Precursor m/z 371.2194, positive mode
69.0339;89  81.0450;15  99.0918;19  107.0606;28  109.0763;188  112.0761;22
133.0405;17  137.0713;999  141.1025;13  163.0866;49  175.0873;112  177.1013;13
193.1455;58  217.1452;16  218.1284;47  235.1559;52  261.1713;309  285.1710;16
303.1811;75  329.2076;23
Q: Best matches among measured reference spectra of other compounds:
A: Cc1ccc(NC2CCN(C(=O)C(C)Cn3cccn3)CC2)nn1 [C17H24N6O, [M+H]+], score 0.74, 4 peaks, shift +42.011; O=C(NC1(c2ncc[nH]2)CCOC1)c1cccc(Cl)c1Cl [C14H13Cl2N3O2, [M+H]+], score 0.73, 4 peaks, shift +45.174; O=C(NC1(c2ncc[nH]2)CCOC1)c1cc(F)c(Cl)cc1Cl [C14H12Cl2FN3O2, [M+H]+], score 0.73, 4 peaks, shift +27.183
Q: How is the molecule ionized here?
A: [M+H]+
Q: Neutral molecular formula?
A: C19H26N6O2
Q: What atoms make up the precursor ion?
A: C19H27N6O2+
Q: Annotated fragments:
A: 261.1713 C14H21N4O+; 175.0873 C10H11N2O+; 137.0713 C7H9N2O+; 109.0763 C6H9N2+; 69.0339 C4H5O+
Q: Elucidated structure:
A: CC(=O)N1CCN(Cc2cccc(NC(=O)CCCn3cccn3)n2)CC1
Q: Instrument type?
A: Bruker timsTOF Pro 2
Q: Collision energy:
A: 40 eV
Q: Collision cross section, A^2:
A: 193.3
